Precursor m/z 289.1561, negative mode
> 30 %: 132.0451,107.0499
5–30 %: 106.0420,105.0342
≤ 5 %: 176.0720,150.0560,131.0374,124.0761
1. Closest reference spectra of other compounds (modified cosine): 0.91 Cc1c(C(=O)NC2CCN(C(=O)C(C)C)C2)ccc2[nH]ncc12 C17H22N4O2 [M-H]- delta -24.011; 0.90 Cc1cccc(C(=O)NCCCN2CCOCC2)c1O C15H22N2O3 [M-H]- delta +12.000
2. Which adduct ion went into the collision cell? [M-H]-
3. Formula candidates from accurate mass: C16H22N2O3 (+1.2 ppm), C13H23FN2O4 (-2.8 ppm), C14H19FN6 (-7.4 ppm), C16H22F4 (-8.2 ppm), C14H21F3N2O (+9.6 ppm); 14 CHNOPSFCl formulas within 10 ppm
4. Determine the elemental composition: C16H22N2O3
5. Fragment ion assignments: 132.0451 C8H6NO-, 124.0761 C7H10NO-, 107.0499 C7H7O-, 106.0420 C7H6O-, 105.0342 C7H5O-
6. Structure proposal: CNC(=O)C1CCC(NC(=O)c2cccc(C)c2O)CC1
7. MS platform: Bruker timsTOF Pro 2
8. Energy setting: 60 eV
9. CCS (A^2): 168.2
